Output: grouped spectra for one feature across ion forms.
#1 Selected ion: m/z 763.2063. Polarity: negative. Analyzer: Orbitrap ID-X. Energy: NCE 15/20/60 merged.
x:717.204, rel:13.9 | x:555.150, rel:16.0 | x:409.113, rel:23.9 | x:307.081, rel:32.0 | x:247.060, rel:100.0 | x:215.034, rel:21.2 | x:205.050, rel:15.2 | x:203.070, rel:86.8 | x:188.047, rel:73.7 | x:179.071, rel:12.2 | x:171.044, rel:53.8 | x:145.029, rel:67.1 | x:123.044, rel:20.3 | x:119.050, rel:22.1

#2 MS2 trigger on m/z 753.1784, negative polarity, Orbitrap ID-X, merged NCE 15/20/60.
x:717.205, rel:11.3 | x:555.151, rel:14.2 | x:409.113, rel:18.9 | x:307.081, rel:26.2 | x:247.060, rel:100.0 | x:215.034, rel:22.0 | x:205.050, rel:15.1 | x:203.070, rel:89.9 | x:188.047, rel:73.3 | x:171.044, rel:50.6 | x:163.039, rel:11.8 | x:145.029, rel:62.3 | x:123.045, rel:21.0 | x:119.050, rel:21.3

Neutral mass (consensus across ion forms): 718.2081 from 763.2063 as [M+HCOO]-, 718.2090 from 753.1784 as [M+Cl]-
1. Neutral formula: C34H38O17
2. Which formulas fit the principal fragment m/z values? from the [M+HCOO]- precursor, 247.060 C13H11O5-; 203.070 C12H11O3-; 188.047 C11H8O3-; 171.044 C11H7O2-; 145.029 C9H5O2-
3. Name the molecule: Aloenin B
4. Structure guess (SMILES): COc1cc(-c2c(C)cc(OC3OC(CO)C(O)C(O)C3O)cc2OC2OC(CO)C(O)C(O)C2OC(=O)C=Cc2ccc(O)cc2)oc(=O)c1
5. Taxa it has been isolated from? Aloe vera, Aloe ferox, Aloe castellorum and others
